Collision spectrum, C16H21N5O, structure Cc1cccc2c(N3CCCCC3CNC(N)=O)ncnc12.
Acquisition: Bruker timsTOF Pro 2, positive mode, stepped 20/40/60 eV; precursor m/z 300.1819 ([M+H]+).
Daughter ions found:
"300.1828","100";"283.1560","44";"257.1766","35";"240.1502","51";"198.1032","6";"186.1034","7";"184.0876","10";"174.1030","4";"172.0877","22";"160.0876","24";"157.0649","6";"145.0763","3";"143.0610","20";"116.0500","8";"98.0970","3";"84.0817","8";"81.0708","8";"79.0552","6"
